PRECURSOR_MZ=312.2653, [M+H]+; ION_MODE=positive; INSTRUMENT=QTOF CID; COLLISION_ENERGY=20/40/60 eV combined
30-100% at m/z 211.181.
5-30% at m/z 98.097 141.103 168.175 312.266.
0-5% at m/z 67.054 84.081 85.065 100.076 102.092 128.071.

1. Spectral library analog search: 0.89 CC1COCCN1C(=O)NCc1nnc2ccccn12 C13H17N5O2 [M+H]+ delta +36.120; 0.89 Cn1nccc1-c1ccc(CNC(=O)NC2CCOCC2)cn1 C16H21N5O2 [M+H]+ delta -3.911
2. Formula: C17H33N3O2
3. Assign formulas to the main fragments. 211.181 C12H23N2O+, 168.175 C11H22N+, 141.103 C7H13N2O+, 102.092 C5H12NO+, 98.097 C6H12N+
4. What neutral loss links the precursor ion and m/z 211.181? C5H11NO
5. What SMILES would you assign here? CC(C)CCN1CCC(CNC(=O)N2CCCC2CO)CC1
6. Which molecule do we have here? (2S)-2-(hydroxymethyl)-N-{[1-(3-methylbutyl)piperidin-4-yl]methyl}pyrrolidine-1-carboxamide
